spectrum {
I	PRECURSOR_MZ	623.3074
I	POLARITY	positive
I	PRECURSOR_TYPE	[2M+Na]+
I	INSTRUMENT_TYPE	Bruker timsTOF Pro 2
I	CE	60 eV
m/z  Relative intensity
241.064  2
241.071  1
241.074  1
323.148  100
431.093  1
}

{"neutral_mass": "300.1586", "formula": "C16H20N4O2", "fragments": "323.148 C16H20N4NaO2+", "smiles": "O=C(Cc1cccc(O)c1)Nc1ncn(C2CCCCC2)n1"}
